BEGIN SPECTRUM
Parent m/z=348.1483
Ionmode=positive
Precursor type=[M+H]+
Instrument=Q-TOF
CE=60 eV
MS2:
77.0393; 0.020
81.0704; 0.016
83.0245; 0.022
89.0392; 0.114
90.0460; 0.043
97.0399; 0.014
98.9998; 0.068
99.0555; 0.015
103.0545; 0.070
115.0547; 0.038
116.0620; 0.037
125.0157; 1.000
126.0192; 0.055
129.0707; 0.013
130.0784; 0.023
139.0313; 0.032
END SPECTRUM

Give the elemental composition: C18H22ClN3O2
Calculated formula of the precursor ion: C18H23ClN3O2+
Note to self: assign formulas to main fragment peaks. 139.0313 C8H8Cl+, 125.0157 C7H6Cl+, 116.0620 C9H8+, 115.0547 C9H7+, 103.0545 C8H7+, 89.0392 C7H5+
What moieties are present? amide, benzene ring, aryl chloride
SMILES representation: Cc1nnc(CC(=O)NCC2(c3ccccc3Cl)CCCCC2)o1
Can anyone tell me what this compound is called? N-{[1-(2-chlorophenyl)cyclohexyl]methyl}-2-(5-methyl-1,3,4-oxadiazol-2-yl)acetamide
